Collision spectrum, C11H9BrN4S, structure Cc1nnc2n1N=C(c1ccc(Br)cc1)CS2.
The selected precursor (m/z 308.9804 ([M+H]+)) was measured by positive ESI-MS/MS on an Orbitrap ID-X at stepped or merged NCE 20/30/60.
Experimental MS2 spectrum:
308.9806 Th / 533 [C11H10BrN4S+]
230.0623 Th / 51 [C11H10N4S+]
181.9602 Th / 77 [C7H5BrN+]
128.0277 Th / 1000 [C4H6N3S+]
116.0277 Th / 149 [C3H6N3S+]
99.0011 Th / 292 [C3H3N2S+]
87.0011 Th / 36
84.0556 Th / 94 [C3H6N3+]
69.0446 Th / 112
42.0339 Th / 202 [C2H4N+]
